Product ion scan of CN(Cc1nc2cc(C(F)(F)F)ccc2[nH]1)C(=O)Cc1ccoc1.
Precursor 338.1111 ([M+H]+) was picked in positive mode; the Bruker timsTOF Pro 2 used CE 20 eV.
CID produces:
peak 81.034 I=0.02
peak 109.029 I=0.23
peak 187.048 I=0.12
peak 199.048 I=0.08
peak 230.090 I=1.00
peak 338.111 I=0.48
